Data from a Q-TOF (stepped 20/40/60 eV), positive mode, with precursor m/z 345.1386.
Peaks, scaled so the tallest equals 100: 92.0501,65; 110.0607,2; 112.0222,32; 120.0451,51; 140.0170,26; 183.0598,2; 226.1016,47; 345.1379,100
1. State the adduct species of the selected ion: [M+H]+
2. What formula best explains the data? C17H20N4O2S
3. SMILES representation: CCc1ncc(C(=O)N2CCN(C(=O)Cc3ccccn3)CC2)s1
4. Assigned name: 1-[4-(2-ethyl-1,3-thiazole-5-carbonyl)piperazin-1-yl]-2-(pyridin-2-yl)ethan-1-one
